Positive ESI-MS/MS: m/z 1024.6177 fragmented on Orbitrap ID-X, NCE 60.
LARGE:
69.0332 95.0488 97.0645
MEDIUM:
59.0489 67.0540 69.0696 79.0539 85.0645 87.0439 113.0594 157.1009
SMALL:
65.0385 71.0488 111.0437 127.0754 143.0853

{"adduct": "[M+NH4]+", "formula": "C54H86O17", "smiles": "OC1C(C)OC(OC2C(C)OC(OC3C(C)OC(OC4C(C)OC(OC5CCC6(C)C(=CCC7C6CC(OC(=O)C(C)=CC)C6(C)C(C(C)=O)CCC76O)C5)CC4OC)CC3OC)CC2OC)CC1OC", "main_genus": "Hoodia"}
